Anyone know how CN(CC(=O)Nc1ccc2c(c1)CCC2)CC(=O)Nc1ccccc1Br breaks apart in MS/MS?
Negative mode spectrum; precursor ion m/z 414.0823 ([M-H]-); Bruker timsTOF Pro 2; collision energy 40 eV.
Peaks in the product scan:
# >30%
78.9191, 169.9611
# 5-30%
132.0814
# <5%
90.0360
CCS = 195.8
